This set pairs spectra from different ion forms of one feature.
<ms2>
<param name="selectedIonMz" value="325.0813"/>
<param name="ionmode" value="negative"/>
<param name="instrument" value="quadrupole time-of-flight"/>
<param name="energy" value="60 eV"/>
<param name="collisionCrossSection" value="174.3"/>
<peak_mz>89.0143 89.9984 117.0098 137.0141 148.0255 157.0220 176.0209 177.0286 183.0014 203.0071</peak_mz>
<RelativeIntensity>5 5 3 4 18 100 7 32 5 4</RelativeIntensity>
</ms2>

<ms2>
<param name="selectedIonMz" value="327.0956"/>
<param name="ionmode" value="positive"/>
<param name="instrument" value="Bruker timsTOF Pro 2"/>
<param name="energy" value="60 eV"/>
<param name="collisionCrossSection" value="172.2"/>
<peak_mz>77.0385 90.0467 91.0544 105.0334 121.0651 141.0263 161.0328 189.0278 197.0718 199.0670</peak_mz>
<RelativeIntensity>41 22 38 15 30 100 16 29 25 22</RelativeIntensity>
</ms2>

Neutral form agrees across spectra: 326.0886 from 325.0813 as [M-H]-, 326.0883 from 327.0956 as [M+H]+.
- State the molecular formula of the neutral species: C15H13F3N2O3
- For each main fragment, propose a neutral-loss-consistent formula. from the [M+H]+ precursor, 189.0278 C7H4F3N2O+, 141.0263 C6H3F2N2+, 121.0651 C8H9O+, 91.0544 C7H7+, 77.0385 C6H5+
- Output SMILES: COC(C(=O)Nc1cc(C(F)(F)F)c[nH]c1=O)c1ccccc1
